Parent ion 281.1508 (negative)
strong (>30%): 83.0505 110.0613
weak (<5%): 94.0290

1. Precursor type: [M-H]-
2. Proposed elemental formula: C14H22N2O4
3. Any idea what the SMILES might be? CC(C)(C)C(=O)N1CCN(C(=O)C2(C(=O)O)CC2)CC1
4. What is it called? 1-[4-(2,2-dimethylpropanoyl)piperazine-1-carbonyl]cyclopropane-1-carboxylic acid
5. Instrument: Bruker timsTOF Pro 2
6. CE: 60 eV
7. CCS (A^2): 173.0
